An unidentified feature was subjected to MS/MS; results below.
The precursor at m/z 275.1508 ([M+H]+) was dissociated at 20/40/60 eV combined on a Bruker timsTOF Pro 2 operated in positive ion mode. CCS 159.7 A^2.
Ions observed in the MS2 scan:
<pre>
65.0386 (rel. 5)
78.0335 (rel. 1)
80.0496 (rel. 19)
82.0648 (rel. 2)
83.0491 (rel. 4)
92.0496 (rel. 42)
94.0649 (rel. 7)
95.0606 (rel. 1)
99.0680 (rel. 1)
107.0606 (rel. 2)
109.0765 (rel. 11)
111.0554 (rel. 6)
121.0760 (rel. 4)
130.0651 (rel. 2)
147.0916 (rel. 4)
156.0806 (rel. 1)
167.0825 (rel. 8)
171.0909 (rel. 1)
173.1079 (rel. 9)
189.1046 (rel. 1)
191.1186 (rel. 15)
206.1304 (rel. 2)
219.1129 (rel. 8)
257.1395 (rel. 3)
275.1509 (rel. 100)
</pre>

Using [M+H]+, the arithmetic 275.1508 - 1.0073 gives 274.1435 Da for M.
Candidates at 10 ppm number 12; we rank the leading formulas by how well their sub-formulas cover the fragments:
C14H18N4O2 +2.0 ppm, 99%
C11H19FN4O3 -2.2 ppm, 77%
C9H19ClN8 +5.1 ppm, 74%
C14H18N4O2 (+2.0 ppm, RDBE 8) gives the best fit to the product ions.
Explaining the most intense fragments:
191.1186 C11H15N2O+, loss of C3H4N2O
173.1079 C11H13N2+, loss of C3H6N2O2
109.0765 C6H9N2+, loss of C8H10N2O2
92.0496 C6H6N+, loss of C8H13N3O2
80.0496 C5H6N+, loss of C9H13N3O2
Fragmentation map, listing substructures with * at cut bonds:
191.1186 *C1CCC(CNCc2ccccn2)O1
109.0765 *NCc1ccccn1
92.0496 *Cc1ccccn1
80.0496 *c1ccccn1
Candidate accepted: Cc1noc(C2CCC(CNCc3ccccn3)O2)n1, C14H18N4O2.
